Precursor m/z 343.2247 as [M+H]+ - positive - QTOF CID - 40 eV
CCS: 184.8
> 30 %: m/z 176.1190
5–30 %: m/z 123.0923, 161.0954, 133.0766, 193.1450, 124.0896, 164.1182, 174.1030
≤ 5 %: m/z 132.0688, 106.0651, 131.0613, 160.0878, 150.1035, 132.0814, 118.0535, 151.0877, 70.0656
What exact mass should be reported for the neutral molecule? 342.2168
What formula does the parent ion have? C18H27N6O+
Q: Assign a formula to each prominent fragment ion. 193.1450 C10H17N4+, 176.1190 C10H14N3+, 164.1182 C9H14N3+, 133.0766 C8H9N2+, 123.0923 C7H11N2+
Ion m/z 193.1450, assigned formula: C10H17N4+
The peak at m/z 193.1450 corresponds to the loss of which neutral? C8H10N2O
Which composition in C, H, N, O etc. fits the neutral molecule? C18H26N6O
Determine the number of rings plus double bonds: 9
Detected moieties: amide; aniline nitrogen; pyrrolidine; pyrazole
Resolved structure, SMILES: Cc1nn(C)c(C)c1CC(=O)N1CCCC1c1ccc(N(C)C)nn1
